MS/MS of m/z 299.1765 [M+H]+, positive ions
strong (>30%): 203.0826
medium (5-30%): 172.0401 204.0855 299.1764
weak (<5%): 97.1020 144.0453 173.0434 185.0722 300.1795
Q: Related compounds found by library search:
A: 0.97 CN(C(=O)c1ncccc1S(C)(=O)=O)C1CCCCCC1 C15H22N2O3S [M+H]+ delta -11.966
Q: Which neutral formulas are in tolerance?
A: C12H28Cl2N4 (+0.4 ppm), C16H27O3P (-1.9 ppm), C17H27ClO2 (-2.5 ppm), C18H22N2O2 (+3.7 ppm), C23H22 (-9.8 ppm); 25 CHNOPSFCl formulas within 10 ppm
Q: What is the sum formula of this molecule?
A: C18H22N2O2
Q: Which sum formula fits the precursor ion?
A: C18H23N2O2+
Q: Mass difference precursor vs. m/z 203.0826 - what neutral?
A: C7H12
Q: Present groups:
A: amide, benzene ring, pyridine
Q: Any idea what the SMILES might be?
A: CC1CCCCC1N(C)C(=O)c1cc2ccccc2c(=O)[nH]1
Q: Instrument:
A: Bruker timsTOF Pro 2
Q: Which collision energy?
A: 20 eV
